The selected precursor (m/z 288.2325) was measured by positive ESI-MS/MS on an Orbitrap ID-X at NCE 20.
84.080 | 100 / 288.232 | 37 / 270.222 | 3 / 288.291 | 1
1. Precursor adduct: [M+H]+
2. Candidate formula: C19H29NO
3. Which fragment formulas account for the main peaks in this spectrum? 84.080 C5H10N+
4. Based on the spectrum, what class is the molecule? Organic nitrogen compounds > Organonitrogen compounds > Amines
5. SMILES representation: OC(CCN1CCCC1)(c1ccccc1)C1CCCCC1
6. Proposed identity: PROCYCLIDINE
